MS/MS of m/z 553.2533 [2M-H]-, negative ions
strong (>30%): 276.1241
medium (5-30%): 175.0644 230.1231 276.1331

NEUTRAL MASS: 277.1314
FORMULA: C15H19NO4
FRAGMENTS: 276.1241 C15H18NO4-; 175.0644 C10H9NO2-
SMILES: CC(C(=O)O)N(C)C(=O)c1ccc(OCC2CC2)cc1
INSTRUMENT: Bruker timsTOF Pro 2
COLLISION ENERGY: 20/40/60 eV combined
CCS: 231.1
